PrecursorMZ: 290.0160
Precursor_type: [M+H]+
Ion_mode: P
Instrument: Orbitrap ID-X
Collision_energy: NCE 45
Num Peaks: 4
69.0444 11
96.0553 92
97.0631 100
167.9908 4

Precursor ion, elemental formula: C10H10ClFN3O2S+. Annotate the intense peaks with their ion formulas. 97.0631 C4H7N3+; 96.0553 C4H6N3+; 69.0444 C3H5N2+. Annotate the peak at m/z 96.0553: C4H6N3+. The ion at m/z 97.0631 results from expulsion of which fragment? C6H3ClFO2S. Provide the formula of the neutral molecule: C10H9ClFN3O2S. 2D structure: Cn1ccc(NS(=O)(=O)c2cccc(Cl)c2F)n1.
